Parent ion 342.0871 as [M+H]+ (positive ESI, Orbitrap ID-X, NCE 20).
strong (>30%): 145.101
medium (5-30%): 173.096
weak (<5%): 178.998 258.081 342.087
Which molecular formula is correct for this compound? C15H14F3N3OS
Determine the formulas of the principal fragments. 173.096 C12H13O+, 145.101 C11H13+
Annotated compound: 1-(3,5-dimethylphenyl)-N-[5-(trifluoromethyl)-1,3,4-thiadiazol-2-yl]cyclopropane-1-carboxamide
Structure, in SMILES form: Cc1cc(C)cc(C2(C(=O)Nc3nnc(C(F)(F)F)s3)CC2)c1
